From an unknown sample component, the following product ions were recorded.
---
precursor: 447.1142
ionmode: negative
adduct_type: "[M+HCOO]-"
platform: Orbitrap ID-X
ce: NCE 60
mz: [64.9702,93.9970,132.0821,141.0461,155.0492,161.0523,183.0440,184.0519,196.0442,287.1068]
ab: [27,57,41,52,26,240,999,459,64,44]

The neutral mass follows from [M+HCOO]- as 447.1142 - 44.9982 = 402.1160 Da.
The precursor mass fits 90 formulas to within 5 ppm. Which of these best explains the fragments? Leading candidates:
C17H21F3N4S2 +0.1 ppm, 100%
C16H24Cl2N6S -0.1 ppm, 100%
C19H19FN4O3S -0.5 ppm, 100%
C15H18N10S2 +0.7 ppm, 100%
The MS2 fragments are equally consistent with C19H19FN4O3S and with C15H18N10S2; C19H19FN4O3S is the formula (-0.5 ppm, RDBE 12).
Product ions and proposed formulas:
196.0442 C9H10NO2S-, loss of C11H10FN3O3
184.0519 C10H6N3O-, loss of C10H14FNO4S
161.0523 C9H6FN2-, loss of C11H14N2O5S
141.0461 C9H5N2-, loss of C11H15FN2O5S
93.9970 CH4NO2S-, loss of C19H16FN3O3
Bond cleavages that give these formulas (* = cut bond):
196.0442 *C(C)c1cccc(S(=O)(=O)NC)c1
184.0519 *NC(=O)c1cn[nH]c1-c1ccccc1*
161.0523 *c1cn[nH]c1-c1ccccc1F
141.0461 *c1ccccc1-c1[nH]ncc1*
Verdict: CNS(=O)(=O)c1cccc(C(C)NC(=O)c2cn[nH]c2-c2ccccc2F)c1 (formula C19H19FN4O3S).
